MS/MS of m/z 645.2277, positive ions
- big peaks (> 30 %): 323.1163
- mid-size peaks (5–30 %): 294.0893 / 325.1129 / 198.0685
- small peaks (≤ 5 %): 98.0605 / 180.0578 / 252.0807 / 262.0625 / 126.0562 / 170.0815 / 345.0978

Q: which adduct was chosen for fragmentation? [2M+H]+
What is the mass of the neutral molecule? 322.1084
Composition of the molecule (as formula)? C16H19ClN2O3
Functional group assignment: amide, lactam, benzene ring, morpholine, aryl chloride
Report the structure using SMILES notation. O=C1CCC(C(=O)N2CCOC(c3ccc(Cl)cc3)C2)CN1
MS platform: Bruker timsTOF Pro 2
Which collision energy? 20/40/60 eV combined
Collision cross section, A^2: 243.1
